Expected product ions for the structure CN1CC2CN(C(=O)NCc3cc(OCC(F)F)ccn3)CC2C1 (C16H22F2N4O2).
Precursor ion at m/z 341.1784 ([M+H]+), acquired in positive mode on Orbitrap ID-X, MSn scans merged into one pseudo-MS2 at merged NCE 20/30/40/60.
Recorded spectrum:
S (over 30%): 127.1228 [C7H15N2+] 190.0673 215.0627 [C9H9F2N2O2+]
M (5 to 30%): 58.0650 [C3H8N+] 65.0196 [C2H3F2+] 108.0443 [C6H6NO+] 125.1072 [C7H13N2+] 229.0784 [C10H11F2N2O2+]
